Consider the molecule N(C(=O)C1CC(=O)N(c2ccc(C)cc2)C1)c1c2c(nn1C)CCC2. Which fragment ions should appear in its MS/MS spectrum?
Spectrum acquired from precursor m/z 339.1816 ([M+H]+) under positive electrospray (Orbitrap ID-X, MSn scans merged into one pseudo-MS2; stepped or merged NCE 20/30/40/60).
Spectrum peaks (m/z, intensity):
Mz = 138.1024 rel = 100
Mz = 192.1130 rel = 99
Mz = 55.0178 rel = 35
Mz = 220.1080 rel = 33
Mz = 91.0541 rel = 31
Mz = 120.0806 rel = 27
Mz = 339.1817 rel = 23
Mz = 232.1080 rel = 21
Mz = 65.0385 rel = 16
Mz = 110.0711 rel = 15
Mz = 139.0864 rel = 11
Mz = 80.0493 rel = 10
Mz = 94.0650 rel = 9
Mz = 121.0759 rel = 9
Mz = 53.0385 rel = 7
Mz = 82.0650 rel = 6
